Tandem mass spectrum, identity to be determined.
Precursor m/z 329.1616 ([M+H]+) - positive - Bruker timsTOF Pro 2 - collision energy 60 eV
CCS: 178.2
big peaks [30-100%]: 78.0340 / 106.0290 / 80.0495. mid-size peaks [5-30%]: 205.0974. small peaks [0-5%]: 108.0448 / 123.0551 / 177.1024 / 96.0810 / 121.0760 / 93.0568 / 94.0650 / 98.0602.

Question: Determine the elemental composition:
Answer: C17H20N4O3
Question: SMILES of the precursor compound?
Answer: O=C(c1ccncc1)N1CCCC(O)(Cc2nc(C3CC3)no2)C1
Question: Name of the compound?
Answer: 3-[(3-cyclopropyl-1,2,4-oxadiazol-5-yl)methyl]-1-(pyridine-4-carbonyl)piperidin-3-ol
